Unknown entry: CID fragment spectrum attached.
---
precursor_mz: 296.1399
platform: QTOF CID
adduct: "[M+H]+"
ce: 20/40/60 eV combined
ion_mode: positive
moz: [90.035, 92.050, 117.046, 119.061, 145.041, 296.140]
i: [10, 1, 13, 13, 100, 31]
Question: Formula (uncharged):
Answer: C17H17N3O2
Question: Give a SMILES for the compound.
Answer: COc1c(C)ccc(NC(=O)c2cnn3ccccc23)c1C
